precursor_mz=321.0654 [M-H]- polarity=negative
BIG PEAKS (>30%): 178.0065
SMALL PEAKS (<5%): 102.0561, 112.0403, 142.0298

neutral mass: 322.0720
candidate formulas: C15H15ClN2O4 (+2.0 ppm), C14H15N2O5P (+2.5 ppm), C13H20ClFN2S2 (-4.3 ppm), C10H16Cl2N6O2 (+4.6 ppm), C15H18Cl2F2O (+7.5 ppm); 86 CHNOPSFCl formulas within 10 ppm
formula: C15H15ClN2O4
fragments: 178.0065 C9H5ClNO-
groups: carboxylic acid; amide; benzene ring; pyridine; aryl chloride
smiles: c1ccc2c(Cl)ccc(OCC(=O)NC(CC)C(=O)O)c2n1
name: 2-{2-[(5-chloroquinolin-8-yl)oxy]acetamido}butanoic acid
instrument: Bruker timsTOF Pro 2
collision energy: 40 eV
ccs: 178.1
